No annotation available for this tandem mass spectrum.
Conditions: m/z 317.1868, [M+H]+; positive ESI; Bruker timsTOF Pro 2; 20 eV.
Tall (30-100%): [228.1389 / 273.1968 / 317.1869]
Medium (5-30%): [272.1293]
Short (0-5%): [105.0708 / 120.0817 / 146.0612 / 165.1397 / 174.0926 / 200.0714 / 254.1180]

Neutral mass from [M+H]+: 317.1868 - 1.0073 = 316.1795 Da.
Considering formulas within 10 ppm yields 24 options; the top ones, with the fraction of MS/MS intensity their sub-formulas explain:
C9H26FN6O3P +2.3 ppm, 98%
C18H24N2O3 +2.6 ppm, 99%
C11H21FN8O2 +7.5 ppm, 98%
Most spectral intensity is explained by C18H24N2O3; it sits at +2.6 ppm with RDBE 8.
Fragment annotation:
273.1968 C17H25N2O+, loss of carbon dioxide (CO2)
272.1293 C16H18NO3+, loss of dimethylamine or ethylamine (C2H7N)
228.1389 C15H18NO+, loss of C3H7NO2
165.1397 C10H17N2+, loss of C8H8O3
120.0817 C8H10N+, loss of C10H15NO3
Solution: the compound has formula C18H24N2O3 and SMILES CN(C)CCc1ccc(NC(=O)C2(C(=O)O)CC=CCC2)cc1.
